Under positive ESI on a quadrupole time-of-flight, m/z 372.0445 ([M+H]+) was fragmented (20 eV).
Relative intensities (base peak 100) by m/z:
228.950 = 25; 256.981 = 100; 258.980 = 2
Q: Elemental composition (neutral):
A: C15H18BrNO5
Q: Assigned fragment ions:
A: 256.981 C10H10BrO3+; 228.950 C8H6BrO3+
Q: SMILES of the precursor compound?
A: CCOc1c(Br)cc(C(=O)N(CC(=O)O)C2CC2)cc1OC
